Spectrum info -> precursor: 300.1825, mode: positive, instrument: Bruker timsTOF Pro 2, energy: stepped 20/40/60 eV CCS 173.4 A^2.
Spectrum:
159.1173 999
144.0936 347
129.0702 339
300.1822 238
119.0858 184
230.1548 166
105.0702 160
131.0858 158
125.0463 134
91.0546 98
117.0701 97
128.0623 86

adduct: [M+H]+
formula: C16H21N5O
smiles: Cc1ccc(C2CCCN2C(=O)CCc2nn[nH]n2)cc1C
